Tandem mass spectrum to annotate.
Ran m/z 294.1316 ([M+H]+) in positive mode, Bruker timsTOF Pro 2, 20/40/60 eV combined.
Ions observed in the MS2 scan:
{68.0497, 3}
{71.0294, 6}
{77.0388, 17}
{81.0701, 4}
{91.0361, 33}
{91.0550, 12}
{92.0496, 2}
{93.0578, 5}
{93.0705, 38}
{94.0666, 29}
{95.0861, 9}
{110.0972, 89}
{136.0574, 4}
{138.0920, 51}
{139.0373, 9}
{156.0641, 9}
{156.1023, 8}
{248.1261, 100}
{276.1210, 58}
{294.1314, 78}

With [M+H]+ as the ion type, we get M = 294.1316 - 1.0073 = 293.1243.
Formula: C13H18F3NO3, +1.5 ppm, RDBE 4 (one of 27 candidates at 10 ppm).
Product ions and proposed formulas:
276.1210 C13H17F3NO2+, loss of water (H2O)
248.1261 C12H17F3NO+, loss of formic acid (or H2O + CO) (CH2O2)
156.0641 C5H9F3NO+, loss of C8H10O2
110.0972 C7H12N+, loss of C6H7F3O3
95.0861 C7H11+, loss of C6H8F3NO3
91.0361 C4H5F2+, loss of C9H14FNO3
77.0388 C6H5+, loss of C7H14F3NO3
Putative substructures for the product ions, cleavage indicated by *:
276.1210 *C(=O)C1CC2CCC1N(C(=O)CC(C)C(F)(F)F)C2
248.1261 *C1CC2CCC1N(C(=O)CC(C)C(F)(F)F)C2
156.0641 *N(*)C(=O)CC(C)C(F)(F)F
110.0972 *C1CC2CCC1N(*)C2
Annotation: CC(CC(=O)N1CC2CCC1C(C(=O)O)C2)C(F)(F)F, C13H18F3NO3
